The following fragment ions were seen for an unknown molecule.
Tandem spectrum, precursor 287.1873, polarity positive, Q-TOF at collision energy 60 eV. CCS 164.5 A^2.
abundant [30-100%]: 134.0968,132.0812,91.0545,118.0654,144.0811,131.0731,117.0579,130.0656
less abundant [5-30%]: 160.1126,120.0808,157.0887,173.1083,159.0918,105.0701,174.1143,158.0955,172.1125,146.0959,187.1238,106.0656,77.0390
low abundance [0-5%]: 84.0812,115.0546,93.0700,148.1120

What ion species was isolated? [M+H]+
Monoisotopic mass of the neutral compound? 286.1794
Are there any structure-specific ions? 91.0545 = benzyl/tropylium
So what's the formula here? C16H22N4O
double_bond_equivalents: 8
Substructure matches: tertiary amine; aniline nitrogen; benzene ring
Structure, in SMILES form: CCC1CN(C)c2ccccc2CN1Cc1nnc(C)o1
So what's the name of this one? 3-ethyl-1-methyl-4-[(5-methyl-1,3,4-oxadiazol-2-yl)methyl]-2,3,4,5-tetrahydro-1H-1,4-benzodiazepine
